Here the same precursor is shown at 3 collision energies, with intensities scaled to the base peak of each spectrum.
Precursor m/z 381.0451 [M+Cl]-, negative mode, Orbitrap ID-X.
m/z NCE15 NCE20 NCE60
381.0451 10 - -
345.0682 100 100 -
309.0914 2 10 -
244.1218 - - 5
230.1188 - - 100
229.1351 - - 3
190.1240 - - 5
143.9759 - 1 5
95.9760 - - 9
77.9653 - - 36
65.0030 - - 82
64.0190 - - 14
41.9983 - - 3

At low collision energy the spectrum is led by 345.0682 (C14H18ClN2O4S-); at high energy, 230.1188 (C14H16NO2-) takes over.
Assigned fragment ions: 345.0682 C14H18ClN2O4S-, 309.0914 C14H17N2O4S-, 230.1188 C14H16NO2-, 77.9653 NO2S-, 65.0030 C4HO-, 64.0190 C4H2N-
Elemental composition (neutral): C14H19ClN2O4S
SMILES: O=C(NC(C)C1CC2CCC1C2)c1cc(S(N)(=O)=O)c(Cl)o1
